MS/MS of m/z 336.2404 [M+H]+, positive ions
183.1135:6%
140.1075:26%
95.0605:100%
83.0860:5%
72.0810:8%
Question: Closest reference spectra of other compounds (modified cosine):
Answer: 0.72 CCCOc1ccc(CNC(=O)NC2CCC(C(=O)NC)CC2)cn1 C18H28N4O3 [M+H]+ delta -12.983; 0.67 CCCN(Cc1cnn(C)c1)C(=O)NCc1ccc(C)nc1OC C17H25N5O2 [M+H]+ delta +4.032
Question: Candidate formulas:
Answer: C15H34N3O3P (-2.0 ppm), C17H29N5O2 (+3.0 ppm), C12H30ClN9 (+5.5 ppm), C16H33NO6 (+7.0 ppm); 10 CHNOPSFCl formulas within 10 ppm
Question: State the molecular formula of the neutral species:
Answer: C17H29N5O2
Question: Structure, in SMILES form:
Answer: CCCN(Cc1cnn(C)c1)C(=O)NC1CCC(C(=O)NC)CC1
Question: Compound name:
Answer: N-methyl-4-({[(1-methyl-1H-pyrazol-4-yl)methyl](propyl)carbamoyl}amino)cyclohexane-1-carboxamide
Question: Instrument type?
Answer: Bruker timsTOF Pro 2
Question: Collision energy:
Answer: 40 eV
Question: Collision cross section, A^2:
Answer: 186.2
